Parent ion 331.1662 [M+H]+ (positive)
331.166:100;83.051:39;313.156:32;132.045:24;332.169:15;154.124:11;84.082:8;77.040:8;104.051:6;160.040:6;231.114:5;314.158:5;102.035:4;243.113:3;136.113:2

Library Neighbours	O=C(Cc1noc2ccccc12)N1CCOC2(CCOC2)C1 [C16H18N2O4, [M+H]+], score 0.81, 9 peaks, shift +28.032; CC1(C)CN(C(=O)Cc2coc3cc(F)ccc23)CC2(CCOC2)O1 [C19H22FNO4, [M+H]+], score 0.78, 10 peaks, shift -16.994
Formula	C18H22N2O4
Precursor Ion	C18H23N2O4+
Fragments	313.156 C18H21N2O3+, 160.040 C9H6NO2+, 154.124 C9H16NO+, 132.045 C8H6NO+, 104.051 C7H6N+, 84.082 C5H10N+, 83.051 C5H7O+, 77.040 C6H5+
Diagnostic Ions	77.040 = phenyl
Smiles	CC1(C)CN(C(=O)Cc2noc3ccccc23)CC2(CCOC2)O1
Instrument	Bruker timsTOF Pro 2
Collision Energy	stepped 20/40/60 eV
Ccs	177.9
